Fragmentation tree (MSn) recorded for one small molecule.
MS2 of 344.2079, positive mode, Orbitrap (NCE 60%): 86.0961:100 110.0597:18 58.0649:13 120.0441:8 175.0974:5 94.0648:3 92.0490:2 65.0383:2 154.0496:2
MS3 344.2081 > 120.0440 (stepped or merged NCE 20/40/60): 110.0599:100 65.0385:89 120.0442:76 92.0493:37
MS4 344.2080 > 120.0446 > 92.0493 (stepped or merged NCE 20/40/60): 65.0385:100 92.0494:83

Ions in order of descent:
C18H26N5O2+ -(C11H20N4O)-> C7H6NO+ -(CO)-> C6H6N+
{"adduct": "[M+H]+", "formula": "C18H25N5O2", "smiles": "CCN(CC)CC12COCC1CN(C(=O)c1nnn3ccccc13)C2"}
